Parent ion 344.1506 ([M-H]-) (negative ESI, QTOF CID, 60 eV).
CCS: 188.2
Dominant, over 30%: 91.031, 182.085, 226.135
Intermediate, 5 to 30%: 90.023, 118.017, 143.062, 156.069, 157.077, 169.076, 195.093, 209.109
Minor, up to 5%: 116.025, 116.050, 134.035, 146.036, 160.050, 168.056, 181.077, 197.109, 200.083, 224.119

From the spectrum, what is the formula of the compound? C20H19N5O. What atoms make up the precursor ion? C20H18N5O-. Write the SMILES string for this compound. N#Cc1c[nH]c(C(=O)N2CCCCC2c2nc(-c3ccccc3)c[nH]2)c1.
